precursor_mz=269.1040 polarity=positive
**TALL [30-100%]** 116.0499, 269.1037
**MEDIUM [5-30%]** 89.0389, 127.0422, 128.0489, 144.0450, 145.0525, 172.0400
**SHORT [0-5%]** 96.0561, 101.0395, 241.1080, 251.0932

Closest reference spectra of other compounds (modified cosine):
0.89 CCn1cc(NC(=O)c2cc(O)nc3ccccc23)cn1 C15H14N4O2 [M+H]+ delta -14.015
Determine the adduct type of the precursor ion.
[M+H]+
Mass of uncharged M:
268.0960
Chemical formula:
C14H12N4O2
What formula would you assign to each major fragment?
172.0400 C10H6NO2+, 144.0450 C9H6NO+, 128.0489 C9H6N+, 127.0422 C9H5N+, 116.0499 C8H6N+, 96.0561 C4H6N3+
Which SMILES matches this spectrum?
Cn1cc(NC(=O)c2cc(O)nc3ccccc23)cn1
MS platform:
Bruker timsTOF Pro 2
Energy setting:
20/40/60 eV combined
Collision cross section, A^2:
166.3
